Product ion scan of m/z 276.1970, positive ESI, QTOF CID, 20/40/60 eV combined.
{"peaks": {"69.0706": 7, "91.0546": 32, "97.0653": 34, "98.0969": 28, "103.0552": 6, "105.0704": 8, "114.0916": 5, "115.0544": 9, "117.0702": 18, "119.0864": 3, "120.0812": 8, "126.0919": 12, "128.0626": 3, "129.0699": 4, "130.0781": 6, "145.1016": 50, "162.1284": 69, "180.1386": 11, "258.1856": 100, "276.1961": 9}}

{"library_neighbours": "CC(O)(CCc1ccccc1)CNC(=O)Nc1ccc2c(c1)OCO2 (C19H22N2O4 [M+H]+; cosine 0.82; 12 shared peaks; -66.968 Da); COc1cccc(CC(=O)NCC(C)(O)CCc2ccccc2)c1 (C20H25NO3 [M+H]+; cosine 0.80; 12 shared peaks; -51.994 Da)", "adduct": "[M+H]+", "formula": "C17H25NO2", "neutral_losses": "H2O (water) to 258.1856", "groups": "amide; alcohol; benzene ring", "smiles": "CC(O)CC(CNC(=O)C1CCCC1)c1ccccc1"}
